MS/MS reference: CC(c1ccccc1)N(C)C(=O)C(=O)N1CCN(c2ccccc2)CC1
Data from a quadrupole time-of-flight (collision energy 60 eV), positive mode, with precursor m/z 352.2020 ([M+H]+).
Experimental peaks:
77.0388;28  79.0545;24  103.0545;24  105.0703;100  118.0654;11  119.0729;7  120.0811;31
Collision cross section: 184.9
